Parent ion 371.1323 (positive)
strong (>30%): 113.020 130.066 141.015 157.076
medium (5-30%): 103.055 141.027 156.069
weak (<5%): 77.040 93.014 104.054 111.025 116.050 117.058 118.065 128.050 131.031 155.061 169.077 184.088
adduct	[M+H]+
neutral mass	370.1241
candidate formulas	C21H20ClFN2O (+0.6 ppm), C13H21ClF6N2O (+1.0 ppm), C19H16F2N4O2 (+2.4 ppm), C9H22F4N6OS2 (+4.8 ppm), C13H26N2O6S2 (+4.8 ppm); 119 CHNOPSFCl formulas within 10 ppm
formula	C19H16F2N4O2
fragments	157.076 C10H9N2+, 141.015 C7H3F2O+, 113.020 C6H3F2+
smiles	O=C(CNC(=O)c1ccc(F)c(F)c1)NCc1ccccc1-n1ccnc1
instrument	Bruker timsTOF Pro 2
collision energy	60 eV
ccs	182.7
